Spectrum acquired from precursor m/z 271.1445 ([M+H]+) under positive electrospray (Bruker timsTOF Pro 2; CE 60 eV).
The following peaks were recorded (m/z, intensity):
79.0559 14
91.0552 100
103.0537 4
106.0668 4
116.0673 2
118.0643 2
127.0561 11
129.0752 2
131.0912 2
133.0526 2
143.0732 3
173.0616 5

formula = C16H18N2O2
smiles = C=CCC(C(=O)NCc1cnoc1C)c1ccccc1
name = N-[(5-methyl-1,2-oxazol-4-yl)methyl]-2-phenylpent-4-enamide
